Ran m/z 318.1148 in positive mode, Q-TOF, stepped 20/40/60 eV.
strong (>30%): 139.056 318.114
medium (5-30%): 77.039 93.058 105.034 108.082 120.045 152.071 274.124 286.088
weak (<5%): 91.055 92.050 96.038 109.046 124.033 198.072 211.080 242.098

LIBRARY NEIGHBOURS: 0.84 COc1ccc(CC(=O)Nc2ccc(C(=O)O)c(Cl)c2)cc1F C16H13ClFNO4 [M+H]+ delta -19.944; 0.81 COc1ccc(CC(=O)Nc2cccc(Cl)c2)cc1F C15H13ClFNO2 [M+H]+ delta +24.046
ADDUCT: [M+H]+
NEUTRAL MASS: 317.1063
CANDIDATE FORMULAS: C17H19NO3S (-3.3 ppm), C17H16FNO4 (+3.7 ppm), C13H21ClN3O2P (+4.8 ppm), C12H16F5NO3 (+7.8 ppm); 49 CHNOPSFCl formulas within 10 ppm
FORMULA: C17H16FNO4
FRAGMENTS: 286.088 C16H13FNO3+; 274.124 C16H17FNO2+; 139.056 C8H8FO+; 109.046 C7H6F+; 96.038 C6H5F+; 92.050 C6H6N+
SMILES: c1cc(NC(=O)Cc2ccc(OC)c(F)c2)ccc1C(=O)OC
